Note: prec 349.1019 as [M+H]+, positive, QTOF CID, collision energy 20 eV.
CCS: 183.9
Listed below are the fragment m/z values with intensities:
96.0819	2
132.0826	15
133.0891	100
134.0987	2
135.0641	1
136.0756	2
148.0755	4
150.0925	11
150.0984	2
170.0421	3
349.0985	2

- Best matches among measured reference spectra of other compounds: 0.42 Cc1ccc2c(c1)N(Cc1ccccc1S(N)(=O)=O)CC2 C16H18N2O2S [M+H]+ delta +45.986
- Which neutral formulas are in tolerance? C17H17FN2O3S (+0.7 ppm), C10H17FN8OS2 (-1.3 ppm), C9H16ClF3N6O3 (+6.2 ppm), C11H22ClFN2O5S (+7.0 ppm); 107 CHNOPSFCl formulas within 10 ppm
- Formula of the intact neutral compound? C17H17FN2O3S
- Formula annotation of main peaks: 133.0891 C9H11N+
- In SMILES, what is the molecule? c12ccc(NS(=O)(=O)c3ccc(F)c(NC(C)=O)c3)cc1CCC2
